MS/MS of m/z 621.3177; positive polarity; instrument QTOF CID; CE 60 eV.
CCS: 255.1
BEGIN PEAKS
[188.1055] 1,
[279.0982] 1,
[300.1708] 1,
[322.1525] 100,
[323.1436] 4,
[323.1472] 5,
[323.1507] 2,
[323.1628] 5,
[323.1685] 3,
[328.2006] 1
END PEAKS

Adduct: [2M+Na]+
Neutral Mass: 299.1634
Formula: C17H21N3O2
Precursor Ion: C34H42N6NaO4+
Smiles: Cc1cc(C(=O)N2CCC(COc3ccccc3)CC2)[nH]n1
